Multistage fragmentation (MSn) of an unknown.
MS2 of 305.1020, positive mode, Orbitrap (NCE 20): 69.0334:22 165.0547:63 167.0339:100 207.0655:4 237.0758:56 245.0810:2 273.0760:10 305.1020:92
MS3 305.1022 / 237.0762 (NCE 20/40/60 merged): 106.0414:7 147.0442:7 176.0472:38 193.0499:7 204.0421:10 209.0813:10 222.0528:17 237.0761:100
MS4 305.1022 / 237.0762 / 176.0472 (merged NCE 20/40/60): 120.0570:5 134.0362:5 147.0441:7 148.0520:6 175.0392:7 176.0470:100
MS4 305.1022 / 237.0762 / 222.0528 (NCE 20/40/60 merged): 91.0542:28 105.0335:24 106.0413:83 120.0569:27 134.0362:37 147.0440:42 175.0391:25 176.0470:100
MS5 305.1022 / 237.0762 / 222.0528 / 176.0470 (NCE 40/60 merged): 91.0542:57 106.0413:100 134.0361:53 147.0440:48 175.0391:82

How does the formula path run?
C16H17O6+, minus C4H4O gives C12H13O5+, minus C2H5O2 gives C10H8O3+
C16H17O6+, minus C4H4O gives C12H13O5+, minus CH3 gives C11H10O5+, minus CH2O2 gives C10H8O3+
Give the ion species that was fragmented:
[M+H]+
Neutral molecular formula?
C16H16O6
Superclass/class:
Benzofurans
Inferred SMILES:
COC1=CC(=O)CC(C)C12Oc1cc(OC)cc(O)c1C2=O
Compound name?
4-Hydroxy-2',6-dimethoxy-6'-methyl-3H,4'H-spiro[1-benzofuran-2,1'-cyclohex[2]ene]-3,4'-dione
